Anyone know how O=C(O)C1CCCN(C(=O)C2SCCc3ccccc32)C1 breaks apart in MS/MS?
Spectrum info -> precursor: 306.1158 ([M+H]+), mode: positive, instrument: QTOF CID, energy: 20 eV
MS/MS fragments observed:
112.0763 [5]
130.0869 [39]
149.0427 [100]
288.1058 [5]
306.1164 [52]
